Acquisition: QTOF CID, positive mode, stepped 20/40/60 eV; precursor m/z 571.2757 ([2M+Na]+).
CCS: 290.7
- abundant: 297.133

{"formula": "C14H18N4O2", "fragments": "297.133 C14H18N4NaO2+"}
